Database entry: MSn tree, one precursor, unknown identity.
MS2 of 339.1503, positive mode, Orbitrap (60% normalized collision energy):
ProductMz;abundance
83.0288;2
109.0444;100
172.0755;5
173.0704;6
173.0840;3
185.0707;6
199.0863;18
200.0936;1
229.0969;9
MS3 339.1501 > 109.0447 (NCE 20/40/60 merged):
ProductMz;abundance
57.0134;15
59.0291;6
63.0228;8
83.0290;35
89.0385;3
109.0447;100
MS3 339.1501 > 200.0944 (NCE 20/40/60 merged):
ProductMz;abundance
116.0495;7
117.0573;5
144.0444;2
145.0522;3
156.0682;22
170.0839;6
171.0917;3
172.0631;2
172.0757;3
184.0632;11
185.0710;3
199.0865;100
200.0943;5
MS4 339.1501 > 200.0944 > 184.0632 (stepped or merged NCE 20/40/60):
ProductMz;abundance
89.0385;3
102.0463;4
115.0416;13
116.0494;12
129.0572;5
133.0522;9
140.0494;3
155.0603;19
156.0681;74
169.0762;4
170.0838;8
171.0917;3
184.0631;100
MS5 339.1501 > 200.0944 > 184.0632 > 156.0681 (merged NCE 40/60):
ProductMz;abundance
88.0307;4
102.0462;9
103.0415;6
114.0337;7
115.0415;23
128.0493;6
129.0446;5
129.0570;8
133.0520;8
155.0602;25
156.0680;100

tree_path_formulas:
C20H20FN2O2+ -(C13H14N2O2)-> C7H6F+
C20H20FN2O2+ -(C8H8FO)-> C12H12N2O+ -(CH4)-> C11H8N2O+ -(CO)-> C10H8N2+
Question: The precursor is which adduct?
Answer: [M+H]+
Question: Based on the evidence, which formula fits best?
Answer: C20H19FN2O2
Question: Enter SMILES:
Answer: Fc1ccc(COc2cccc3ccc(N4CCOCC4)nc23)cc1
